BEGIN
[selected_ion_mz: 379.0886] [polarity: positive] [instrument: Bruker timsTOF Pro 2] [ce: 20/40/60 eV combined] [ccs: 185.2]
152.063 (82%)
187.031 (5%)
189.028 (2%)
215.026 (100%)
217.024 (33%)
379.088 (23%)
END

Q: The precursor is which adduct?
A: [M+H]+
Q: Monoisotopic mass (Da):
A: 378.0805
Q: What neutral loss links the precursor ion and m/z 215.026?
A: C5H12N2O2S
Q: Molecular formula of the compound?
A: C18H19ClN2O3S
Q: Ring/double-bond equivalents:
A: 10
Q: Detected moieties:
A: amide; sulfonamide; benzene ring; pyrrolidine; aryl chloride
Q: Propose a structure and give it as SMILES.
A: CS(=O)(=O)NC1CCN(C(=O)c2cc(-c3ccccc3)ccc2Cl)C1
